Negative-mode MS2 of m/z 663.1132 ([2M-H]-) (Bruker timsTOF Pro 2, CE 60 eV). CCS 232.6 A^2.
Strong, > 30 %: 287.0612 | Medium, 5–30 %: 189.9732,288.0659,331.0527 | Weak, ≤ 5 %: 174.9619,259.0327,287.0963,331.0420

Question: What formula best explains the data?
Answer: C13H17ClN2O4S
Question: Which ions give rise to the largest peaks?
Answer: 189.9732 C6H5ClNO2S-
Question: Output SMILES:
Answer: O=S(=O)(c1ccc(Cl)cc1)N1CCN(C(C)C(=O)O)CC1
